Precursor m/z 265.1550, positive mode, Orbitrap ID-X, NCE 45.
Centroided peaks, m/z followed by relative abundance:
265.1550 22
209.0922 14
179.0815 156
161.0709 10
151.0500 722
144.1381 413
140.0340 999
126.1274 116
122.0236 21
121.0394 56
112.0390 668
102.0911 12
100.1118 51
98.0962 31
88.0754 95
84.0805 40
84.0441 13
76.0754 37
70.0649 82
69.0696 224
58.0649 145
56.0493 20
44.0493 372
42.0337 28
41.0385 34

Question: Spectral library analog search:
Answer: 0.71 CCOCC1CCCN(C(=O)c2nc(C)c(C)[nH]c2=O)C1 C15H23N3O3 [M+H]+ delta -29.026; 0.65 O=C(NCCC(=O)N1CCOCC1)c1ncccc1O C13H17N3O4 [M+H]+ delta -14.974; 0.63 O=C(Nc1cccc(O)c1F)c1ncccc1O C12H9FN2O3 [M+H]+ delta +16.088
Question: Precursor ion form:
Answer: [M+H]+
Question: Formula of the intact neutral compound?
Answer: C14H20N2O3
Question: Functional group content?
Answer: amide; pyridine
Question: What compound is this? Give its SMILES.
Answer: CC(C)C1CN(C(=O)c2ncccc2O)CCCO1
